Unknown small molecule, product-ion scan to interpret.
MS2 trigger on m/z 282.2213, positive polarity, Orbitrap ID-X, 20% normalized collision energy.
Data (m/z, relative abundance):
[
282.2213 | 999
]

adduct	[M+H]+
formula	C20H27N
name	Alverine
smiles	CCN(CCCc1ccccc1)CCCc1ccccc1
